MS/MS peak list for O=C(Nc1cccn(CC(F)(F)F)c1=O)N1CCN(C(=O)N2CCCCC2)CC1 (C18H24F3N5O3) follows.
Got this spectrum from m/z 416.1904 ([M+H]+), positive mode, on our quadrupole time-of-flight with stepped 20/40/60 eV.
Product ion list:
198.161[100%] "C10H20N3O+"
112.076[53%] "C6H10NO+"
219.038[41%] "C8H6F3N2O2+"
113.073[13%]
199.032[10%]
69.070[7%] "C5H9+"
224.140[6%] "C11H18N3O2+"
163.048[5%] "C6H6F3N2+"
